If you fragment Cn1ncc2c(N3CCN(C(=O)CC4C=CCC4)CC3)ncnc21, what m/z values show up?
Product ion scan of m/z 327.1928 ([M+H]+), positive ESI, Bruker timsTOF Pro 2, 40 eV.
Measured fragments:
176.094 / 100 "C8H10N5+", 219.136 / 65 "C10H15N6+", 202.109 / 28 "C10H12N5+", 67.054 / 24 "C5H7+", 112.076 / 13 "C6H10NO+"
150.078 / 8 "C6H8N5+", 162.078 / 7 "C7H8N5+", 70.065 / 5 "C4H8N+", 149.083 / 5, 81.070 / 4 "C6H9+"
178.123 / 4 "C11H16NO+", 217.120 / 4 "C10H13N6+", 174.078 / 3 "C8H8N5+", 175.086 / 3, 327.193 / 2 "C17H23N6O+"
65.039 / 2 "C5H5+"
CCS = 179.0
